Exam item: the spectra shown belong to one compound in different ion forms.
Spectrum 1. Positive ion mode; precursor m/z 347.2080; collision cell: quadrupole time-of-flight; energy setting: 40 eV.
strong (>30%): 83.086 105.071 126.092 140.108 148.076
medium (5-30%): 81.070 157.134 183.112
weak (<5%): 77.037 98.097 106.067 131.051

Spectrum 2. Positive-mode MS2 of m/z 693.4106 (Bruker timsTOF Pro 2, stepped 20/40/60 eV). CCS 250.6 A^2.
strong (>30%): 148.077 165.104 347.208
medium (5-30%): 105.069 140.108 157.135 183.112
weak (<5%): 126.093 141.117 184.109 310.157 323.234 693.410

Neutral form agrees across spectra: 346.2007 from 347.2080 as [M+H]+; 346.2017 from 693.4106 as [2M+H]+.
Question: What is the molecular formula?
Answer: C18H26N4O3
Question: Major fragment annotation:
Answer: from the [2M+H]+ precursor, 347.208 C18H27N4O3+; 183.112 C9H15N2O2+; 165.104 C9H13N2O+; 148.077 C9H10NO+; 140.108 C8H14NO+
Question: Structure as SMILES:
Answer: CNC(=O)C1CCC(NC(=O)NCc2ccc(CC(N)=O)cc2)CC1
